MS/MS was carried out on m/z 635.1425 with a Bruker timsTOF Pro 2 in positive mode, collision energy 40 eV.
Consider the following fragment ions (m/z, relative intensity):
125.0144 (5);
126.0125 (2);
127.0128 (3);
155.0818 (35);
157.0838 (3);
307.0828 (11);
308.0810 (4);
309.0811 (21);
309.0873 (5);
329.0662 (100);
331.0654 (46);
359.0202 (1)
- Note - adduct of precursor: [2M+Na]+
- Formula: C15H15ClN2O3
- What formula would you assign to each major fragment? 329.0662 C15H15ClN2NaO3+, 155.0818 C7H11N2O2+, 125.0144 C7H6Cl+
- Any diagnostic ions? 125.0144 = chlorobenzyl
- Can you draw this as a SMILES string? O=C1CC(N(C(=O)Cc2ccccc2Cl)C2CC2)C(=O)N1
- Can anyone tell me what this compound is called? 2-(2-chlorophenyl)-N-cyclopropyl-N-(2,5-dioxopyrrolidin-3-yl)acetamide
